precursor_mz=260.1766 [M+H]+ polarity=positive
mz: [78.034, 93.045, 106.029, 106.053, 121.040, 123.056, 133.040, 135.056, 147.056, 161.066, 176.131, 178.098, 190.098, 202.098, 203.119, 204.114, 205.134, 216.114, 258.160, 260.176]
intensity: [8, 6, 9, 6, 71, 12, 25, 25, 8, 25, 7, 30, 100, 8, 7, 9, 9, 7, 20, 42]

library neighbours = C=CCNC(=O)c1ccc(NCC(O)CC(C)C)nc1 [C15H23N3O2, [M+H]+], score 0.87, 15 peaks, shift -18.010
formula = C15H21N3O
fragments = 190.098 C10H12N3O+; 178.098 C9H12N3O+; 121.040 C6H5N2O+
smiles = C=CCNC(=O)c1ccc(N2CCCCCC2)nc1
instrument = Bruker timsTOF Pro 2
collision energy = 40 eV
ccs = 167.3
